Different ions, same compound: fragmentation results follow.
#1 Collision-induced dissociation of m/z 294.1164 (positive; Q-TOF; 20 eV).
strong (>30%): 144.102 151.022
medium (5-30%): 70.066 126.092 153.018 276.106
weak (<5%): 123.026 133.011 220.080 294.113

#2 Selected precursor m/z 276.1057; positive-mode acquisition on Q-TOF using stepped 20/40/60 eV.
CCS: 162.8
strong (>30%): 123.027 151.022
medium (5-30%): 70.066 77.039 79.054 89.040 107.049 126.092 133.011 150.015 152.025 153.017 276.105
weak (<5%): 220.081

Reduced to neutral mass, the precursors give 293.1091 from 294.1164 as [M+H]+; 293.1090 from 276.1057 as [M+H-H2O]+.
{"formula": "C15H19NO3S", "fragments": "from the [M+H-H2O]+ precursor, 151.022 C8H7OS+, 133.011 C8H5S+, 126.092 C7H12NO+, 123.027 C7H7S+, 79.054 C6H7+", "smiles": "CC(CN(C(=O)C1CC1c1ccsc1)C1CC1)C(=O)O"}
